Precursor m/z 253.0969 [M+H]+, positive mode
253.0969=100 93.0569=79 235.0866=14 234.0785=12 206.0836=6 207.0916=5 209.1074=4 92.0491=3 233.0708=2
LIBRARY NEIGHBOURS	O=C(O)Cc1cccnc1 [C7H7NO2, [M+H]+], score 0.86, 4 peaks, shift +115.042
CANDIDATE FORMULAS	C15H12N2O2 (-1.0 ppm), C6H14FN6O2P (-1.4 ppm), C7H16N4O4S (+1.6 ppm), C9H18Cl2N4 (-4.9 ppm); 11 CHNOPSFCl formulas within 5 ppm
FORMULA	C15H12N2O2
PRECURSOR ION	C15H13N2O2+
FRAGMENTS	235.0866 C15H11N2O+, 234.0785 C15H10N2O+, 93.0569 C6H7N+
GROUPS	carboxylic acid; benzene ring; pyridine; indole
NAME	1-[(pyridin-4-yl)methyl]-1H-indole-2-carboxylic acid
SMILES	c1cc(Cn2c(C(=O)O)cc3ccccc32)ccn1
INSTRUMENT	Orbitrap ID-X
COLLISION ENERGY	merged NCE 20/45/60
